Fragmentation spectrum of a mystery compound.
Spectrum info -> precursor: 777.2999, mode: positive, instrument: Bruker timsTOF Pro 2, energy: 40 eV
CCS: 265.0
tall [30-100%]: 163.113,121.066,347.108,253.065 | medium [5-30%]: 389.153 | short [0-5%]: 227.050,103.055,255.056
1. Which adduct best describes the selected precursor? [2M+H]+
2. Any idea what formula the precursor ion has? C40H49N4O8S2+
3. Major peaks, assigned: 163.113 C11H15O+; 121.066 C8H9O+
4. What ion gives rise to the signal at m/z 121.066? C8H9O+
5. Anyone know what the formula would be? C20H24N2O4S
6. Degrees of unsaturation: 10
7. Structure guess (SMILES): CC(C)Oc1ccc(C(C)NS(=O)(=O)c2ccc3c(c2)C(=O)NCC3)cc1
